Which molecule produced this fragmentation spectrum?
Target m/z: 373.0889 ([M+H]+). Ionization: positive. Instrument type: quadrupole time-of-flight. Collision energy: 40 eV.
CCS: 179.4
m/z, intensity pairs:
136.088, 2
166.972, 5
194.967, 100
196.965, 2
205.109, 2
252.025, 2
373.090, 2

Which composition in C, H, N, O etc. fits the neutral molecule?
C18H17ClN4OS
Annotation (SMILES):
O=C(c1sc2ccccc2c1Cl)N1CCCN(c2cccnn2)CC1
Identity:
1-(3-chloro-1-benzothiophene-2-carbonyl)-4-(pyridazin-3-yl)-1,4-diazepane
